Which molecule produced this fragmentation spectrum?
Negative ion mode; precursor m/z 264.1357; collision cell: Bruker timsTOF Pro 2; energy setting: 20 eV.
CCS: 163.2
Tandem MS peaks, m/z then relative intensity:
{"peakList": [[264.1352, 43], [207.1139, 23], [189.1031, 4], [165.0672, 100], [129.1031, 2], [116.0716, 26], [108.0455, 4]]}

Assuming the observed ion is [M-H]-, M is 264.1357 + 1.0073 = 265.1430 Da.
Of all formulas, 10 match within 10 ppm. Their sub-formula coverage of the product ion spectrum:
C13H19N3O3 +1.3 ppm, 100%
C8H20ClN7O +4.5 ppm, 81%
C7H20N7O2P +5.2 ppm, 100%
Fragment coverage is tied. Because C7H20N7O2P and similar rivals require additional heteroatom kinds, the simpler C13H19N3O3 is chosen (+1.3 ppm; RDBE 6).
Fragment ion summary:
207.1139 C11H15N2O2-, loss of C2H3NO
189.1031 C11H13N2O-, loss of C2H5NO2
165.0672 C8H9N2O2-, loss of C5H9NO
108.0455 C6H6NO-, loss of C7H12N2O2
Assign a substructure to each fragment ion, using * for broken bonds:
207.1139 *CN(CCC)C(=O)c1ccc(C)[nH]c1=O
108.0455 *c1ccc(C)[nH]c1=O
Here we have N-methyl-2-[1-(6-methyl-2-oxo-1,2-dihydropyridin-3-yl)-N-propylformamido]acetamide, C13H19N3O3, whose SMILES is c1(C(=O)N(CCC)CC(=O)NC)ccc(C)[nH]c1=O.
